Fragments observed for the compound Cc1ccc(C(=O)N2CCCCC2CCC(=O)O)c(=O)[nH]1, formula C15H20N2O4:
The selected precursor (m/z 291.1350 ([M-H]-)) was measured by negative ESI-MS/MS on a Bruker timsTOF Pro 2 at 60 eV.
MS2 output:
108.0460 100 C6H6NO-
156.1025 16 C8H14NO2-
66.0359 11 C4H4N-
110.0978 10 C7H12N-
107.0373 8 C6H5NO-
133.0407 7 C7H5N2O-
138.0921 5 C8H12NO-
90.0348 4 C6H4N-
CCS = 167.5
